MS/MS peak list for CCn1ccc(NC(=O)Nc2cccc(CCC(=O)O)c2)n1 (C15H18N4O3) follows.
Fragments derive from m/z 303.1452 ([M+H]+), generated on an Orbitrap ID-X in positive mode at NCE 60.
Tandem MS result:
ProductMz: 82.0397 84.0554 106.0649 110.0346 112.0867 120.0805 138.0659 148.0755
Abund: 129 181 912 1000 227 613 665 335
ann: [C3H4N3+] [C3H6N3+] [C7H8N+] [C4H4N3O+] [C5H10N3+] [C8H10N+] [C6H8N3O+] [C9H10NO+]
